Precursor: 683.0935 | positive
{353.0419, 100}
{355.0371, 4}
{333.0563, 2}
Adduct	[2M+Na]+
Formula	C15H11ClN4O3
Precursor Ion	C30H22Cl2N8NaO6+
Instrument	Bruker timsTOF Pro 2
Collision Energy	20/40/60 eV combined
Ccs	233.9
